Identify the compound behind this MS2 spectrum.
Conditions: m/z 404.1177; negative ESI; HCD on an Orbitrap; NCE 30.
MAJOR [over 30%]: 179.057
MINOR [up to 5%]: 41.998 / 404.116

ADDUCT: [M-H]-
FORMULA: C18H17F2N5O4
SMILES: Cn1ccnc1C1(CNC(=O)c2ccc(OC3CC3(F)F)cc2)NC(=O)NC1=O
